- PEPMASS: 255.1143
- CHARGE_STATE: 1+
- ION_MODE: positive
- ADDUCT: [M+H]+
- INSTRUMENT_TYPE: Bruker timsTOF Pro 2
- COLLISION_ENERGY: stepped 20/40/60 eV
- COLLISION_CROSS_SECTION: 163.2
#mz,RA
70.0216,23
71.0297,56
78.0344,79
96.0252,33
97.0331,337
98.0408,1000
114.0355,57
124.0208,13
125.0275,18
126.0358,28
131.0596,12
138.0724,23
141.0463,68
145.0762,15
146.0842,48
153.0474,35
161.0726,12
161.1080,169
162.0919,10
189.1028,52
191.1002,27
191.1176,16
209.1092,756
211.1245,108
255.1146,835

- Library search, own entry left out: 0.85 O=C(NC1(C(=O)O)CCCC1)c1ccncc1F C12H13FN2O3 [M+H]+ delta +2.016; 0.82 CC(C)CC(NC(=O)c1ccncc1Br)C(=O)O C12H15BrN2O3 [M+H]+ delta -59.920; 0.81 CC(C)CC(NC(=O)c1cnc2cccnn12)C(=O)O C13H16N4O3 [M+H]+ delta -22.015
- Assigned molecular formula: C12H15FN2O3
- Assigned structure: CCC(C)C(NC(=O)c1ccncc1F)C(=O)O
